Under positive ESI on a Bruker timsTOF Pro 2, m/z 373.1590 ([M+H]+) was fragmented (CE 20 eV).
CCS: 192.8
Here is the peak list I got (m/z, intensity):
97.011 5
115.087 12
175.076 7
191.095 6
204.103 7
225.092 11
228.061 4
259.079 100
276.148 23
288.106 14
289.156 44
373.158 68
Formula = C20H24N2O3S
Fragments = 289.156 C16H21N2O3+, 276.148 C15H20N2O3+, 259.079 C15H15O2S+
Smiles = C=CCNC(=O)CN1CCc2cc(OC)c(OC)cc2C1c1cccs1
